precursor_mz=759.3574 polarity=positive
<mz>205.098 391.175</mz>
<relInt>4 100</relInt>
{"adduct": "[2M+Na]+", "formula": "C20H24N4O3", "fragments": "391.175 C20H24N4NaO3+; 205.098 C11H13N2O2+", "rdbe": "11", "smiles": "Cc1cc(C(=O)NC(Cc2c[nH]c3ccccc23)C(=O)O)nn1C(C)(C)C", "instrument": "Bruker timsTOF Pro 2", "collision_energy": "40 eV", "ccs": "275.5"}
